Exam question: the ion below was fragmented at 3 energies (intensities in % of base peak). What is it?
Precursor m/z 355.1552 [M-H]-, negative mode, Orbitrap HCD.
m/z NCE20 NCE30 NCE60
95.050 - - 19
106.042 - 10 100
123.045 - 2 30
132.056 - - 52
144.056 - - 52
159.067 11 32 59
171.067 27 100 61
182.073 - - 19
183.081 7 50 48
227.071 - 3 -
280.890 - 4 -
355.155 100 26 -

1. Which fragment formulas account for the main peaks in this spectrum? 183.081 C13H11O-; 171.067 C9H7N4-; 159.067 C8H7N4-; 144.056 C8H6N3-; 95.050 C6H7O-
2. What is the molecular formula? C22H20N4O
3. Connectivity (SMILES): Nc1ccc2ncnc(NCCc3ccc(Oc4ccccc4)cc3)c2c1
